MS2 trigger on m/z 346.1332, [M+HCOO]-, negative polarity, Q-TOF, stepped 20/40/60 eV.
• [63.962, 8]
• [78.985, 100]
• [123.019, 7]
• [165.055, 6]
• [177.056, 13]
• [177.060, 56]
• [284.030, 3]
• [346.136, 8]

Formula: C14H23NO4S
Smiles: CCc1noc(C)c1CS(=O)(=O)CC1(O)CCCCC1
